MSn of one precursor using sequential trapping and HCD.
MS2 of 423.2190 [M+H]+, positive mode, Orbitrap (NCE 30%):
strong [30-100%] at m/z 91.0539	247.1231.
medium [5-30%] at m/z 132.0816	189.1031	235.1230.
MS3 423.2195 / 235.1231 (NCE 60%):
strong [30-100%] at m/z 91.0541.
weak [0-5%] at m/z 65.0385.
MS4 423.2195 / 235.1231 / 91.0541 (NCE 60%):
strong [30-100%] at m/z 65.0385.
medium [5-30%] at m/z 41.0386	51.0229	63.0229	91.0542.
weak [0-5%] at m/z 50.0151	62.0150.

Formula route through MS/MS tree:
C24H28FN4O2+, minus C8H13FN2O2 gives C16H15N2+, minus C9H8N2 gives C7H7+
{"formula": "C24H27FN4O2", "smiles": "O=C(CN1CCC(F)(CO)C1)NCc1cn(Cc2ccccc2)nc1-c1ccccc1"}
